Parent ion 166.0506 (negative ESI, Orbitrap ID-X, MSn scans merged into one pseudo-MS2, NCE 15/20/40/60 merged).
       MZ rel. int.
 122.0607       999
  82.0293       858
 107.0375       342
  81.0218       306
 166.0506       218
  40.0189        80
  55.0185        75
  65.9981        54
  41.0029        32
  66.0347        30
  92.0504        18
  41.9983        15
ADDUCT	[M-H]-
FORMULA	C8H9NO3
SMILES	n1oc(C)c(C(=O)O)c1C1CC1
